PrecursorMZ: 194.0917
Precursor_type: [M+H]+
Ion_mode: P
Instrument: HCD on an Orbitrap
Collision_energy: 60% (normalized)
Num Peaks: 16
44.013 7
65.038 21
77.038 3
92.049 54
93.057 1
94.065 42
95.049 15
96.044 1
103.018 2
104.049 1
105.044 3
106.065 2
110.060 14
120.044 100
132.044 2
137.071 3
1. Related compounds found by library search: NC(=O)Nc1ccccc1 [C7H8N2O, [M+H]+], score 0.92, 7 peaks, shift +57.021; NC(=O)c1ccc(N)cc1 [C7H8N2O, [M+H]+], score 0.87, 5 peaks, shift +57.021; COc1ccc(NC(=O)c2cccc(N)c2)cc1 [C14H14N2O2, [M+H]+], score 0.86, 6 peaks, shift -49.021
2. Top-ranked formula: C9H11N3O2
3. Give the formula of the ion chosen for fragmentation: C9H12N3O2+
4. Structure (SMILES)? NCC(=O)Nc1ccc(C(N)=O)cc1
5. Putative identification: 4-(2-aminoacetamido)benzamide
